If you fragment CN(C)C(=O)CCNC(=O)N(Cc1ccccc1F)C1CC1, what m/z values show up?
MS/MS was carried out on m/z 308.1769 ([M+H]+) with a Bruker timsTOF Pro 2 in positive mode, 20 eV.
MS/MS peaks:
100.0768(0.04)[C5H10NO+]  109.0456(0.26)[C7H6F+]  143.0822(1.00)[C6H11N2O2+]  166.1033(0.90)[C10H13FN+]  192.0829(0.11)[C11H11FNO+]  221.1092(0.04)[C12H14FN2O+]  263.1197(0.56)[C14H16FN2O2+]  308.1782(0.08)[C16H23FN3O2+]
CCS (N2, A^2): 171.2
